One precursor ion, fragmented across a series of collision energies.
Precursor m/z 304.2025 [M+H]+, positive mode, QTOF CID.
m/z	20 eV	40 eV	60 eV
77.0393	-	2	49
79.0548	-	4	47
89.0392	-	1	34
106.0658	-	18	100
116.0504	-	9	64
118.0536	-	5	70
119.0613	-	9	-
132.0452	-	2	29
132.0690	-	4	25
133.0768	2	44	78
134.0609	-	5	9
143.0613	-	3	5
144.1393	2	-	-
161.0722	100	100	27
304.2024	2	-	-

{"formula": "C17H25N3O2", "smiles": "Cc1ccc(-c2n[nH]cc2CNCC(O)C2CCCCC2)o1", "name": "1-cyclohexyl-2-({[3-(5-methylfuran-2-yl)-1H-pyrazol-4-yl]methyl}amino)ethan-1-ol"}
